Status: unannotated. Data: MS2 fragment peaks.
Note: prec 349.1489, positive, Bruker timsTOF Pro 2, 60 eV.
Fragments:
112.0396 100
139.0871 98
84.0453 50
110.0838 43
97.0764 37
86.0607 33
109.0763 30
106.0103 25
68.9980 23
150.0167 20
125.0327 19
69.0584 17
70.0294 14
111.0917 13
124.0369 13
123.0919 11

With [M+H]+ as the ion type, we get M = 349.1489 - 1.0073 = 348.1416.
Elemental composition C14H19F3N4O3 (+2.0 ppm, RDBE 6), picked from 72 formulas within 10 ppm.
Observed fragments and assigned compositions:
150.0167 C5H3F3NO+, loss of C9H17N3O2
139.0871 C7H11N2O+, loss of C7H9F3N2O2
112.0396 C5H6NO2+, loss of C9H14F3N3O
110.0838 C6H10N2+, loss of C8H10F3N2O3
109.0763 C6H9N2+, loss of C8H11F3N2O3
106.0103 C3H2F2NO+, loss of C11H18FN3O2
97.0764 C5H9N2+, loss of C9H11F3N2O3
86.0607 C4H8NO+, loss of C10H12F3N3O2
84.0453 C4H6NO+, loss of C10H14F3N3O2
Observed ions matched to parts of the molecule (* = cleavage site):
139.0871 *OCC(*)c1c(C)n[nH]c1C
112.0396 *C(=O)N1CCOCC1*
110.0838 *C(*)c1c(C)n[nH]c1C
109.0763 *C(*)c1c(C)n[nH]c1C
ID: Cc1n[nH]c(C)c1C1COCCN1C(=O)CC(=O)NCC(F)(F)F  FORMULA: C14H19F3N4O3
